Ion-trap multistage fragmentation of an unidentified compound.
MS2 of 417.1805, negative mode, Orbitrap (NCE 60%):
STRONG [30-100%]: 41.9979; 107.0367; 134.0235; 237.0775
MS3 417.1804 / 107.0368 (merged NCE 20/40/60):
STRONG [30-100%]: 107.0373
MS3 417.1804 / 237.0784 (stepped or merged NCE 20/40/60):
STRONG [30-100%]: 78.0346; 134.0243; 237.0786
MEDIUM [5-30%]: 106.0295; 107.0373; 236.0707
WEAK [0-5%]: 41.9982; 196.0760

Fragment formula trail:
C25H25N2O4-, minus C19H20NO3 gives C6H5NO-
C25H25N2O4-, minus C10H14NO2 gives C15H11NO2-
What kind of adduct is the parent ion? [M-H]-. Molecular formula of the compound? C25H26N2O4. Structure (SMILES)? CCOc1ccc(NC(=O)C(Cc2ccccc2)NC(=O)c2ccc(OC)cc2)cc1.
